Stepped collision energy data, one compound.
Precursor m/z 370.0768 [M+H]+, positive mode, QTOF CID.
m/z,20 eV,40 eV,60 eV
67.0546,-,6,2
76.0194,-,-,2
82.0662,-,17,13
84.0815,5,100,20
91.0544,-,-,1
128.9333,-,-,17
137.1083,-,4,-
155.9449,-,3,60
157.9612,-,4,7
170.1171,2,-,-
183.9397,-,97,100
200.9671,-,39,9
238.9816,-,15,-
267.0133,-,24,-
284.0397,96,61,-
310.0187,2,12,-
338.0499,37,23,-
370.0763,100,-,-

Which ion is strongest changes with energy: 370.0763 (C15H21BrN3O3+) at the low end, 183.9397 (C6H3BrNO+) at the high end.
{"formula": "C15H20BrN3O3", "smiles": "COCCC(=O)N1CCC(NC(=O)c2ccncc2Br)CC1"}
